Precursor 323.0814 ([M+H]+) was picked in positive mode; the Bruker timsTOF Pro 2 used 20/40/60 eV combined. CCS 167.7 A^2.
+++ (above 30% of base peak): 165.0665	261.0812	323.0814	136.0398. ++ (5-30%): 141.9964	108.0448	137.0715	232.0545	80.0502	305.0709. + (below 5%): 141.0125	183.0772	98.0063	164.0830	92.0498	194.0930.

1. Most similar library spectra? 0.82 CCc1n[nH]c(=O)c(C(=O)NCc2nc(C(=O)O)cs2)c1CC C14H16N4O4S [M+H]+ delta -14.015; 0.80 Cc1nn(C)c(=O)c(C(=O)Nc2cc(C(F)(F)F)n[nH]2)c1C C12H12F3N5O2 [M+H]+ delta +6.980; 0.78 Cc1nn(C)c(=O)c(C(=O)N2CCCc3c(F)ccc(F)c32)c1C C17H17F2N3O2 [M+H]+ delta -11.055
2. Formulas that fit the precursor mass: C13H14N4O4S (+1.7 ppm), C10H15FN4O5S (-1.8 ppm), C8H21Cl2N4O3P (+4.0 ppm); 84 CHNOPSFCl formulas within 10 ppm
3. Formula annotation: C13H14N4O4S
4. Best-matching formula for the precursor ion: C13H15N4O4S+
5. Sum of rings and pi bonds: 9
6. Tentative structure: n1c(C(=O)O)csc1CNC(=O)c1c(C)c(C)nn(C)c1=O
